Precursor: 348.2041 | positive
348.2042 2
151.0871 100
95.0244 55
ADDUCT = [M+H]+
CANDIDATE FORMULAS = C17H25N5O3 (+3.1 ppm), C12H26ClN9O (+5.6 ppm), C11H26N9O2P (+6.1 ppm), C14H26F5N3O (-8.0 ppm), C22H25N3O (-8.5 ppm); 24 CHNOPSFCl formulas within 10 ppm
FORMULA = C17H25N5O3
FRAGMENTS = 151.0871 C8H11N2O+, 95.0244 C4H3N2O+
SMILES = CC(C)Cn1cc(C(=O)N2CCOCC2c2nnc(C(C)C)o2)cn1
NAME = 4-[1-(2-methylpropyl)-1H-pyrazole-4-carbonyl]-3-[5-(propan-2-yl)-1,3,4-oxadiazol-2-yl]morpholine
INSTRUMENT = Bruker timsTOF Pro 2
COLLISION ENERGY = 20/40/60 eV combined
CCS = 188.6
